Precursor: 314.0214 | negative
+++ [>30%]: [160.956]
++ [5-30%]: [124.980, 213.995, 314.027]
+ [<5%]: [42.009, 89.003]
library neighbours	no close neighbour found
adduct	[M-H]-
candidate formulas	C10H11ClN5O3P (-0.4 ppm), C12H8F3N3O2S (-0.8 ppm), C11H11Cl2N5O2 (-1.0 ppm); 35 CHNOPSFCl formulas within 5 ppm
formula	C11H11Cl2N5O2
fragments	160.956 C6H3Cl2O-, 124.980 C6H2ClO-, 89.003 C6HO-
smiles	c1c(Cl)ccc(OC(C)C(=O)Nc2nnn(C)n2)c1Cl
instrument	Orbitrap ID-X, MSn scans merged into one pseudo-MS2
collision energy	stepped or merged NCE 20/30/40/60
